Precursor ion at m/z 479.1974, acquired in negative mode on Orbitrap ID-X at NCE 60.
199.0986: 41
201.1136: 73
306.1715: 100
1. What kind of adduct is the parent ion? [M+Cl]-
2. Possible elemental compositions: C25H28N6O2 (+1.4 ppm), C15H35ClFN8O2P (-3.0 ppm), C17H33ClN10S (-4.3 ppm); 67 CHNOPSFCl formulas within 5 ppm
3. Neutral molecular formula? C25H28N6O2
4. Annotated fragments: 306.1715 C18H20N5-, 201.1136 C11H13N4-, 199.0986 C11H11N4-
5. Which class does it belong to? Organoheterocyclic compounds > Piperidines
6. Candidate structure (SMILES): Cc1noc(C)c1CC(=O)N1CCCC2(C1)Nc1cccnc1N=C2NCc1ccccc1
